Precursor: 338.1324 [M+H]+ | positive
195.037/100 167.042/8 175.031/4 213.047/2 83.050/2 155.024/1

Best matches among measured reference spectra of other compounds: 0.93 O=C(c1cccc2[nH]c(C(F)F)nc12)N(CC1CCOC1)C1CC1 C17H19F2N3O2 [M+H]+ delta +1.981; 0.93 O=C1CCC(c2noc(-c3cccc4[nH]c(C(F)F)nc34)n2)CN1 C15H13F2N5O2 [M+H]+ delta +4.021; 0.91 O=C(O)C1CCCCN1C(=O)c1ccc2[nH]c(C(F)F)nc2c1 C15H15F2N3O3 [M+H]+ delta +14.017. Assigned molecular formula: C16H17F2N3O3. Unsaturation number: 9. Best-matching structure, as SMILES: O=C(c1cccc2[nH]c(C(F)F)nc12)N1CCOC2(CCOC2)C1. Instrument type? Bruker timsTOF Pro 2. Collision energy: 40 eV. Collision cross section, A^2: 171.9.
